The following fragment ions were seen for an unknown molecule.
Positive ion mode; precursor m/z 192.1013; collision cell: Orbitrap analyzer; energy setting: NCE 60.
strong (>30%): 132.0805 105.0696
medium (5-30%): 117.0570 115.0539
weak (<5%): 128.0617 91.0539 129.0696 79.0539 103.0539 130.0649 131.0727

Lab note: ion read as [M+H]+, so M = 192.1013 - 1.0073 = 191.0940 Da.
Even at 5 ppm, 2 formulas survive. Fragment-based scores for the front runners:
C6H14ClN5 +1.3 ppm, 0%
C11H13NO2 -3.2 ppm, 100%
Fragment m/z 132.0805 (C9H10N+) is derivable from C11H13NO2 only; C6H14ClN5 lacks the atoms for it.
Since C11H13NO2 explains more fragment intensity than any rival, it was chosen (-3.2 ppm, RDBE 6).
Main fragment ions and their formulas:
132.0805 C9H10N+, loss of acetic acid (C2H4O2)
129.0696 C10H9+, loss of CH5NO2
128.0617 C10H8+, loss of CH6NO2
117.0570 C8H7N+, loss of C3H7O2
115.0539 C9H7+, loss of C2H7NO2
105.0696 C8H9+, loss of C3H5NO2
91.0539 C7H7+, loss of C4H7NO2; benzyl/tropylium
Suggested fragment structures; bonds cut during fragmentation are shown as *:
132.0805 *C1NCCc2ccccc21
117.0570 *NCCc1ccccc1*
105.0696 *CCc1ccccc1*
91.0539 *Cc1ccccc1*
Answer: C11H13NO2, O=C(O)CC1NCCc2ccccc21
